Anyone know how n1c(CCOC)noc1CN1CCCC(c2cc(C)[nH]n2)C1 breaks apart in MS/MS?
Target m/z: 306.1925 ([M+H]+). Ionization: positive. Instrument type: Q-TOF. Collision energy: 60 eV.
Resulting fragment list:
mz_array = { 80.050,82.065,83.060,93.057,94.065,95.060,97.076,106.066,108.081,109.076,120.068,121.076,133.077,135.092,147.092,149.108,150.106,162.103,163.111,178.134 };
intensity_array = { 59,329,58,88,209,999,94,57,100,315,87,152,151,650,71,250,83,83,158,298 };
Collision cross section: 167.1
